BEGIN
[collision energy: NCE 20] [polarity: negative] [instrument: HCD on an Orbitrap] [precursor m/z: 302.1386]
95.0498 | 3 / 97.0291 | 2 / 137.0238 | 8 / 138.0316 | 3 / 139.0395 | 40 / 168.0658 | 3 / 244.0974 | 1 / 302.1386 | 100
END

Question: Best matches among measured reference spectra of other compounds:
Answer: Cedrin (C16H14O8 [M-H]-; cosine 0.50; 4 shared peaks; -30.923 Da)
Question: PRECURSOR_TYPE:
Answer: [M-H]-
Question: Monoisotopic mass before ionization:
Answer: 303.1471
Question: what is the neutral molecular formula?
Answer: C17H21NO4
Question: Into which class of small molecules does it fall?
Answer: Phenethylamines
Question: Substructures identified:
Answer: phenol; alcohol; secondary amine; benzene ring
Question: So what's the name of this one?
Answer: fenoterol
Question: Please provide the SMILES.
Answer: c1cc(CC(C)NCC(O)c2cc(O)cc(O)c2)ccc1O
